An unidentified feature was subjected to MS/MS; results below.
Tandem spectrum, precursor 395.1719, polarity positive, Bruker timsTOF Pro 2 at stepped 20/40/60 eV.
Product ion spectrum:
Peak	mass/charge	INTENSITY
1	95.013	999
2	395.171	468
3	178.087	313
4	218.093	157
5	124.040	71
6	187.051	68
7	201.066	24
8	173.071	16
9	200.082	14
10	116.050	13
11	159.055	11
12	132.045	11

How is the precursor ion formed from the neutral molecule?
[M+H]+
What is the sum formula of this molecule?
C21H22N4O4
SMILES:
C1(NC(=O)c2cc(C3CC3)nc3onc(C)c23)CCN(C(=O)c2ccco2)CC1
